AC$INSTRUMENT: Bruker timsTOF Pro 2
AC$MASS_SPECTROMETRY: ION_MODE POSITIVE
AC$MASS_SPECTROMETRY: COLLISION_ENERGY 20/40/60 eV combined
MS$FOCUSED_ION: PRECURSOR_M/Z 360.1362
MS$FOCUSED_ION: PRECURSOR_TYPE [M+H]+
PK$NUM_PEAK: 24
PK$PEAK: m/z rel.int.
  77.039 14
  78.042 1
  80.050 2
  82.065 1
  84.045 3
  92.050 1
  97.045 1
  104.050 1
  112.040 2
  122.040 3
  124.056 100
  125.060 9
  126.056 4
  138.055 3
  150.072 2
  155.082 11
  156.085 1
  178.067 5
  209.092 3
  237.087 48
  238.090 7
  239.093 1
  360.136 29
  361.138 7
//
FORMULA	C18H18FN3O4
PRECURSOR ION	C18H19FN3O4+
SMILES	O=C(C1CC(=O)N(c2ccccc2F)C1)N1CC(c2cc(CO)on2)C1
